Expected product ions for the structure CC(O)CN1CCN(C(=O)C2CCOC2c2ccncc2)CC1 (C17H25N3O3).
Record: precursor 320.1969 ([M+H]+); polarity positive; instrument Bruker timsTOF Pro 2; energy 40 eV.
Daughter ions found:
108.0446   7 / 127.1235   17 / 138.0917   6 / 145.1341   19 / 148.0398   33 / 148.0762   100 / 153.1029   7 / 171.1139   9
CCS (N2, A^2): 180.5
